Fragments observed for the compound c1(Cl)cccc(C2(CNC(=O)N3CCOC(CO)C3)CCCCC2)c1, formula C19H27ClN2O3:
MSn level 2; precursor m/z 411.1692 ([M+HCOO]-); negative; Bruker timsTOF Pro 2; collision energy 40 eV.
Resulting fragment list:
**+++, 30-100%** 193.079 [C12H14Cl-]
**++, 5-30%** 80.050 [C5H6N-] 86.059 [C4H8NO-] 96.044 [C5H6NO-] 116.071 [C5H10NO2-] 365.162 [C19H26ClN2O3-]
**+, 0-5%** 194.181
